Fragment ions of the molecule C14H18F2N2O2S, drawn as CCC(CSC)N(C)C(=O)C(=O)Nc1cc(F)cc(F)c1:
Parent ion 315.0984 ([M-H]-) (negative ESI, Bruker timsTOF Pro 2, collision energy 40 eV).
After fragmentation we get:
s, 30-100%	128.032 [C6H4F2N-], 154.011 [C7H2F2NO-], 142.047 [C7H6F2N-]
m, 5-30%	84.082 [C5H10N-], 134.006, 138.056 [C7H8NO2-], 182.078
w, 0-5%	113.997, 113.021 [C6H3F2-], 88.019 [C6H2N-], 124.041 [C6H6NO2-]
Ion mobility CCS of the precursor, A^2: 169.1
